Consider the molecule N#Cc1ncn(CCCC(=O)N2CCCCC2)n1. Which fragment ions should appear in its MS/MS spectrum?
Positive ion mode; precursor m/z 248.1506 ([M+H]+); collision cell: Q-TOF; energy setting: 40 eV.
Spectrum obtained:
69.070  17 C5H9+; 84.081  4 C5H10N+; 86.097  5 C5H12N+; 112.076  42 C6H10NO+; 135.067  11 C6H7N4+; 154.123  100 C9H16NO+
